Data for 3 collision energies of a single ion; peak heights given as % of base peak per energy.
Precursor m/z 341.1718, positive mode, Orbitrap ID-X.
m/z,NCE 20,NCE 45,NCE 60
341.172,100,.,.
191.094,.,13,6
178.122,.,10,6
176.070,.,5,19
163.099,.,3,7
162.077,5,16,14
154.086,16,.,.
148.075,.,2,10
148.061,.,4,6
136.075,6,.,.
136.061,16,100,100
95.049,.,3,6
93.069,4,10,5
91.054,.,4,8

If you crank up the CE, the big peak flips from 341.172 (C17H21N6O2+) to 136.061 (C5H6N5+).
Q: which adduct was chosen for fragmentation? [M+H]+
Assign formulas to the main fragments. 176.070 C10H10NO2+, 162.077 C7H8N5+, 148.075 C9H10NO+, 136.061 C5H6N5+, 93.069 C7H9+
Write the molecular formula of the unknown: C17H20N6O2
Tentative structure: COc1c(C)ccc(NC(=O)C(C)n2cnc3c(N)ncnc32)c1C
